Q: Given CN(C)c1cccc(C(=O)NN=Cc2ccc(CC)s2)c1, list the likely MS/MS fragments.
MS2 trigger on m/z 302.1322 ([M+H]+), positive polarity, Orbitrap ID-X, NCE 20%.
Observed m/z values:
>30% | 302.1321
5-30% | 138.0371,148.0756
<5% | 62.0184,122.0963,147.0916,150.0786,165.1021,190.0975
